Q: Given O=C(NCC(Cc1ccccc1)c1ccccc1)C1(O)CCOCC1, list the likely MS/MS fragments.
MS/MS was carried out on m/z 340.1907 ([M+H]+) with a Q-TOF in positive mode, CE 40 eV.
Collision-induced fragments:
peaks <- data.frame(mz = c(91.055, 98.061, 117.071, 195.117, 201.115, 292.171),
  intensity = c(100, 32, 29, 2, 2, 19))
CCS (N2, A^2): 182.1
